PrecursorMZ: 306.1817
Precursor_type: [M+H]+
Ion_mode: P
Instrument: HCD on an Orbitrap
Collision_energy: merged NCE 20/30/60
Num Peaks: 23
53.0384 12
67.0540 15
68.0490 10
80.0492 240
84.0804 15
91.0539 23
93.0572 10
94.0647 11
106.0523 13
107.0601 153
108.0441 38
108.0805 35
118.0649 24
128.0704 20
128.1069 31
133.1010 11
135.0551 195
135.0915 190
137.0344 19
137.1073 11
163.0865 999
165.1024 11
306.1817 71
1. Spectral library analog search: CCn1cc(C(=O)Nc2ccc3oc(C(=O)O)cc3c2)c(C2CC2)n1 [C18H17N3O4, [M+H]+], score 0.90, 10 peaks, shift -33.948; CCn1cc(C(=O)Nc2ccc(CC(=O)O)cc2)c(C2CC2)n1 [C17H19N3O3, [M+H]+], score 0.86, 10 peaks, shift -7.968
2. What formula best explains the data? C16H23N3O3
3. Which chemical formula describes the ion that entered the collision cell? C16H24N3O3+
4. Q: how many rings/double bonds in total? 7
5. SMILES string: CCn1cc(C(=O)N2CCCCC2CC(=O)O)c(C2CC2)n1
